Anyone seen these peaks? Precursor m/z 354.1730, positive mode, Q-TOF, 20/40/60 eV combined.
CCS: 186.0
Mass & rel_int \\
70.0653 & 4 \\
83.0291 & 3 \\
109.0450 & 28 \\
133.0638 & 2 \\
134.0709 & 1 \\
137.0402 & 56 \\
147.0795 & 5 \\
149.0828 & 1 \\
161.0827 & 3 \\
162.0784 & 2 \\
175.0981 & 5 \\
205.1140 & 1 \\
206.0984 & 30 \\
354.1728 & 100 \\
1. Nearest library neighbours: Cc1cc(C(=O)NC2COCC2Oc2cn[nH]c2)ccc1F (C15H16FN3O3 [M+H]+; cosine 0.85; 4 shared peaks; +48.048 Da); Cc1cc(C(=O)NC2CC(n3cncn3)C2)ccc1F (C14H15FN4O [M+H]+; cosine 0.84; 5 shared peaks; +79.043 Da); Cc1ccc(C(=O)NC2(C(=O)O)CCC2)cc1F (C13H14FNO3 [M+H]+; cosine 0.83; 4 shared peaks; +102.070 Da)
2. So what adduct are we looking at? [M+H]+
3. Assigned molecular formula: C19H20FN5O
4. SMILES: Cc1ccc(C(=O)N2CCN(c3ccnc4c3cnn4C)CC2)cc1F
